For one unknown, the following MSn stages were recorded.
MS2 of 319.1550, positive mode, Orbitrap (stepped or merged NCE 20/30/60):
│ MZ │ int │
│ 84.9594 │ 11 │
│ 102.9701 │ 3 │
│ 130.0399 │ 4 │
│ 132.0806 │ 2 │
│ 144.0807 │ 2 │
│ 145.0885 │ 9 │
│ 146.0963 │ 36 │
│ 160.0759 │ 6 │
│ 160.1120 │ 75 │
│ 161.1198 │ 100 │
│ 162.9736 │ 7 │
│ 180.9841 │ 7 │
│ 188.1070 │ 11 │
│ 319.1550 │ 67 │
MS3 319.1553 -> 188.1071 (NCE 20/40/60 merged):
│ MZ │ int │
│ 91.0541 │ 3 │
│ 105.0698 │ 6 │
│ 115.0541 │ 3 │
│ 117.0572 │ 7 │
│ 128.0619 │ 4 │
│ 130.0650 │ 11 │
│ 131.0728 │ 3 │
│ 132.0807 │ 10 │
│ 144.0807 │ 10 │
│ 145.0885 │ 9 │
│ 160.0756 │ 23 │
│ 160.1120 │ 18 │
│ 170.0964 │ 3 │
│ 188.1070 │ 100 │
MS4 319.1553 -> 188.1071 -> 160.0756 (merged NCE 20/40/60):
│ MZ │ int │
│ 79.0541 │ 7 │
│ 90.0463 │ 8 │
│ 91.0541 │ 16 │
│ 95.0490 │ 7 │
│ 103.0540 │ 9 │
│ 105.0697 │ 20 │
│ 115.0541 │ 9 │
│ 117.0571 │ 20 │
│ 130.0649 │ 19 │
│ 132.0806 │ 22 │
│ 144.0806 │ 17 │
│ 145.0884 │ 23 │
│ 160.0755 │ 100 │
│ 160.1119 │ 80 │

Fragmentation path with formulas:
C19H19N4O+ -(C7H5N3)-> C12H14NO+ -(C2H4)-> C10H10NO+
{"adduct": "[M+H]+", "formula": "C19H18N4O", "smiles": "Cc1cc(C)c2c(c1)CCCN2C(=O)c1nnc2ccccc2n1"}
